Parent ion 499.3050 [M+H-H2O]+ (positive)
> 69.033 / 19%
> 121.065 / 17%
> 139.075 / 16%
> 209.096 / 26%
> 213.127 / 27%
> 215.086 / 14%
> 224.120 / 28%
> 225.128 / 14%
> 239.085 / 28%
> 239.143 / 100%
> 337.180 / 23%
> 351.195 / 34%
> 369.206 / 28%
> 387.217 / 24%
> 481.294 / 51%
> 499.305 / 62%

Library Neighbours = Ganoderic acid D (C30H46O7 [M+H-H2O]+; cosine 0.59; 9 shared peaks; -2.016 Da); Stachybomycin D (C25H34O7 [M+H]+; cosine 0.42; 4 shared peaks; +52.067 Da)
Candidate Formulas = C30H44O7 (-0.8 ppm), C23H50ClFN4OS2 (-3.0 ppm), C26H46ClFN4OS (+3.5 ppm), C24H48ClF2N2O3P (+4.6 ppm); 80 CHNOPSFCl formulas within 5 ppm
Formula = C30H44O7
Precursor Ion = C30H43O6+
Fragments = 481.294 C30H41O5+, 387.217 C23H31O5+, 369.206 C23H29O4+, 351.195 C23H27O3+, 239.143 C17H19O+, 224.120 C16H16O+, 213.127 C15H17O+, 209.096 C15H13O+
Np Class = Terpenoids / Triterpenoids
Name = Ganoderic acid B
Smiles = CC(CC(=O)CC(C)C1CC(=O)C2(C)C3=C(C(=O)CC12C)C1(C)CCC(O)C(C)(C)C1CC3O)C(=O)O
Instrument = Orbitrap ID-X, MSn scans merged into one pseudo-MS2
Collision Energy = NCE 20/30/40/60 merged
